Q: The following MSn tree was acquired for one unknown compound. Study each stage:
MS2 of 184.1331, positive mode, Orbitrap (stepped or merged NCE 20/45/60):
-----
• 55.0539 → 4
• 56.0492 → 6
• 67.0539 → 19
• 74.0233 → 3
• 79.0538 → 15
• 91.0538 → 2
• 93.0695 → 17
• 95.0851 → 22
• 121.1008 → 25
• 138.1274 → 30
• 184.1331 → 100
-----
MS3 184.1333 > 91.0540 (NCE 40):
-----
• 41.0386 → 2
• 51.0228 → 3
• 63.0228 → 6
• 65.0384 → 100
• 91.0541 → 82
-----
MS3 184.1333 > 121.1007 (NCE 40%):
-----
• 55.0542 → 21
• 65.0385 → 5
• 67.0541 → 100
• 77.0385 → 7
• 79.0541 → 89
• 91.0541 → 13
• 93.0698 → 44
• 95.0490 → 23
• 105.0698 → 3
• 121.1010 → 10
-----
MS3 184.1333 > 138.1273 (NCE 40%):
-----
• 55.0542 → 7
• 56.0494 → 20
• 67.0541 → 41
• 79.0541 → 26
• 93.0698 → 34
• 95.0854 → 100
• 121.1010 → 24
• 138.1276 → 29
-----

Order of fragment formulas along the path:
C10H18NO2+ -(C3H11NO2)-> C7H7+
C10H18NO2+ -(CH5NO2)-> C9H13+
C10H18NO2+ -(CH2O2)-> C9H16N+
{"adduct": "[M+H]+", "formula": "C10H17NO2", "smiles": "O=C(O)C1CCC2CCCCC2N1"}
